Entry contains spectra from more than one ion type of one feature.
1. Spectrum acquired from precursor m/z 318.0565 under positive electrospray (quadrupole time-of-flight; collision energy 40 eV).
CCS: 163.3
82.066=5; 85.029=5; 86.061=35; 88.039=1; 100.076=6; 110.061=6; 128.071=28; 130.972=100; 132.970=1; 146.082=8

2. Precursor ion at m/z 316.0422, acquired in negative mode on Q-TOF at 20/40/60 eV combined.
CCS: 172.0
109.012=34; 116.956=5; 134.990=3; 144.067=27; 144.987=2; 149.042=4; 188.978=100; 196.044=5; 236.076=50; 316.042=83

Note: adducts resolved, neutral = 317.0492 from 318.0565 as [M+H]+; 317.0495 from 316.0422 as [M-H]-.
Candidate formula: C13H16ClNO4S
Fragment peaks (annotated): from the [M+H]+ precursor, 146.082 C6H12NO3+; 130.972 C5H4ClS+; 128.071 C6H10NO2+; 110.061 C6H8NO+; 86.061 C4H8NO+
Please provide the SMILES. O=C(O)CC1CN(C(=O)CCc2ccc(Cl)s2)CCO1
